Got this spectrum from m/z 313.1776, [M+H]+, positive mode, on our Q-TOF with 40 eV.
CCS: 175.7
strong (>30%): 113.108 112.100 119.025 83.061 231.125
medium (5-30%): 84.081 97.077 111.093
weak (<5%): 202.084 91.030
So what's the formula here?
C16H20N6O
Note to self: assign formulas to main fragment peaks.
231.125 C12H15N4O+, 119.025 C6H3N2O+, 113.108 C6H13N2+, 112.100 C6H12N2+, 83.061 C4H7N2+
What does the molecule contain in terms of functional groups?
amide, tertiary amine, nitrile, piperazine, imidazole
Report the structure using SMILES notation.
CCN1CCN(C(=O)c2c[nH]c(C#N)c2)CC1c1nccn1C
